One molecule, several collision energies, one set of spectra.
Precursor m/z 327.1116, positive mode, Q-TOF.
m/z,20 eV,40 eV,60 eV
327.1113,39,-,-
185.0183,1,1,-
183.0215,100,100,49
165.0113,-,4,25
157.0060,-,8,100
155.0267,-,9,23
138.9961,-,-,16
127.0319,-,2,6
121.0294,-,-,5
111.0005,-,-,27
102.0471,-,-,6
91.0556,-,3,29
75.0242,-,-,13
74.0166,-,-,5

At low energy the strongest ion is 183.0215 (C9H8ClO2+), but at high energy 157.0060 (C7H6ClO2+) outgrows it.
{"adduct": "[M+H]+", "formula": "C15H19ClN2O4", "name": "1-[(8-chloro-2,3-dihydro-1,4-benzodioxin-6-yl)methyl]-3-hydroxypiperidine-3-carboxamide", "smiles": "NC(=O)C1(O)CCCN(Cc2cc(Cl)c3c(c2)OCCO3)C1"}
